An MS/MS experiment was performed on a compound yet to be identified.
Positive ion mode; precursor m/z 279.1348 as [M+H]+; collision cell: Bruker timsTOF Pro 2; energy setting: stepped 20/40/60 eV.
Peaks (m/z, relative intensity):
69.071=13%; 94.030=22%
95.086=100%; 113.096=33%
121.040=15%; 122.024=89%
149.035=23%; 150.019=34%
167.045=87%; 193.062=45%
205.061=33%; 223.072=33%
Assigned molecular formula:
C14H18N2O4
Exam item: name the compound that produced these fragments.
6-[(2,2-dimethyloxan-4-yl)carbamoyl]pyridine-2-carboxylic acid
2D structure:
CC1(C)CC(NC(=O)c2cccc(C(=O)O)n2)CCO1
